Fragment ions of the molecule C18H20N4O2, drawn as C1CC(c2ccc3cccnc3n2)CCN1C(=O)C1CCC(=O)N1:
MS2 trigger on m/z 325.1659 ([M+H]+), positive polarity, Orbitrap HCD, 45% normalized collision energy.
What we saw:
strong (>30%): 84.0439 214.1337
medium (5-30%): 132.0678 197.1071 212.1181 325.1660
weak (<5%): 210.1024
